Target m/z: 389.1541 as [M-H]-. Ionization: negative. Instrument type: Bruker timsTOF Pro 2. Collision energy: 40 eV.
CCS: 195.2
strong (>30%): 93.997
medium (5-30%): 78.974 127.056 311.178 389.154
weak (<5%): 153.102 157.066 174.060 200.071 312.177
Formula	C20H26N2O4S
Smiles	c1ccc2cc(OC)c(C(=O)NCC3(NS(C)(=O)=O)CCCCC3)cc2c1
Name	N-[(1-methanesulfonamidocyclohexyl)methyl]-3-methoxynaphthalene-2-carboxamide
